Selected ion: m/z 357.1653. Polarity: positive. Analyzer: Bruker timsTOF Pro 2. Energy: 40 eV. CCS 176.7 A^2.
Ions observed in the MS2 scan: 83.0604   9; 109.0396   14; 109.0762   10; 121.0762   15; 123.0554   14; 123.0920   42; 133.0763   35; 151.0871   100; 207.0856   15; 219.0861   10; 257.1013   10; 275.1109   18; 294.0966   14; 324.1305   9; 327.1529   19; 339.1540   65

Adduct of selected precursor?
[M+H]+
Formula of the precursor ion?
C15H20F3N6O+
Peak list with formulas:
339.1540 C15H18F3N6+, 327.1529 C14H18F3N6+, 151.0871 C8H11N2O+, 133.0763 C8H9N2+, 123.0920 C7H11N2+
Formula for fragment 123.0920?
C7H11N2+
What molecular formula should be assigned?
C15H19F3N6O
What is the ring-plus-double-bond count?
8
What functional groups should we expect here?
aniline nitrogen, imidazole, pyrimidine, trifluoromethyl
Compound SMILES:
c1(C2OCCC2Nc2nc(N(C)C)cc(C(F)(F)F)n2)nccn1C
